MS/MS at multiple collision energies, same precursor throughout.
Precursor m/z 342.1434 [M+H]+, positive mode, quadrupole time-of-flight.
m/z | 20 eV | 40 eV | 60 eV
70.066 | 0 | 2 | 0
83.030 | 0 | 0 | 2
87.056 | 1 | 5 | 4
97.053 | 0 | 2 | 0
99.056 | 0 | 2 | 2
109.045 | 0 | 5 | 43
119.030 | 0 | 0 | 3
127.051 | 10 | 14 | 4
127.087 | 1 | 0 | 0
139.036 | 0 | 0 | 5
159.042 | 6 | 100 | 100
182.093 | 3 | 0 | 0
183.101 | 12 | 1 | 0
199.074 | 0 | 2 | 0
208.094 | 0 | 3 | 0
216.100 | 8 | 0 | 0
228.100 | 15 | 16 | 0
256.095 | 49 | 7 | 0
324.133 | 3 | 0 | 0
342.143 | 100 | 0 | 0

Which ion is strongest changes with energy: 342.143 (C16H19F3N3O2+) at the low end, 159.042 (C8H6F3+) at the high end.
1. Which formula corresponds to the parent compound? C16H18F3N3O2
2. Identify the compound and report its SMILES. O=C(CN(Cc1ccccc1C(F)(F)F)C1CC1)N1CCNC1=O
